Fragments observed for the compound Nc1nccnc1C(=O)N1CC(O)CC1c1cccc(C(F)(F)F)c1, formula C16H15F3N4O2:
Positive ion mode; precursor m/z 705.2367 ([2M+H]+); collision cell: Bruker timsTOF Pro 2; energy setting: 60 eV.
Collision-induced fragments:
181.069(17)
124.050(21)
122.035(100)
96.056(67)
94.040(39)
